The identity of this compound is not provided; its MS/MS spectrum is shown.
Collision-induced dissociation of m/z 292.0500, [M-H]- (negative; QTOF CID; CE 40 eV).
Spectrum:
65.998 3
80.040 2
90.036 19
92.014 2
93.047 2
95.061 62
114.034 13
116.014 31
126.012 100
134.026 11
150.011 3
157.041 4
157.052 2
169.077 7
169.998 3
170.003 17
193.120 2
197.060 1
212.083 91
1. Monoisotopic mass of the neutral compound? 293.0567
2. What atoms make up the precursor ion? C13H11ClN3O3-
3. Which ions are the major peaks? 212.083 C12H10N3O-, 126.012 C6H5ClN-, 116.014 C7H2NO-, 95.061 C5H7N2-, 90.036 C6H4N-
4. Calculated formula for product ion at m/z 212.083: C12H10N3O-
5. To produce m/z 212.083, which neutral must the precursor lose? CHClO2
6. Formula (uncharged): C13H12ClN3O3
7. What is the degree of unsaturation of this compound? 9
8. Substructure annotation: carboxylic acid; amide; benzene ring; pyrazole; aryl chloride
9. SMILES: CCc1cc(C(=O)Nc2ccc(C(=O)O)c(Cl)c2)n[nH]1
